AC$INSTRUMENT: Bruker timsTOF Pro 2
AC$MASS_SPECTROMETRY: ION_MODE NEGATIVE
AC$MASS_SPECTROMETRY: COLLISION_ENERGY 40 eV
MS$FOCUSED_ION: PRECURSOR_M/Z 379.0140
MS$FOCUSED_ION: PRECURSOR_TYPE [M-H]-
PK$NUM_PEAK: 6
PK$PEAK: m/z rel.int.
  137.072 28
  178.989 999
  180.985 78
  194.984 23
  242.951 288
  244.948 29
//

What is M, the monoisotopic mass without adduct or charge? 380.0209. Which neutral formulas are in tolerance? C14H12ClF3N2O3S (+0.9 ppm), C16H13ClN2O5S (-5.5 ppm), C19H10FN2O2PS (+7.4 ppm), C10H8ClF3N8OS (+8.0 ppm); 210 CHNOPSFCl formulas within 10 ppm. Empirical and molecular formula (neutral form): C14H12ClF3N2O3S. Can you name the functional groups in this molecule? sulfonamide; benzene ring; pyridine; trifluoromethyl; aryl chloride. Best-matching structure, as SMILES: Cc1ccn(C)c(=O)c1NS(=O)(=O)c1cc(Cl)cc(C(F)(F)F)c1.
